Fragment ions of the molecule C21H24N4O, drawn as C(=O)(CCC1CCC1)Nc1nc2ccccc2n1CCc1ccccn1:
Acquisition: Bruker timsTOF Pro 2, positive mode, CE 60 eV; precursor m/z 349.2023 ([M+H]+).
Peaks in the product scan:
78.0344:14 106.0657:100 134.0724:29
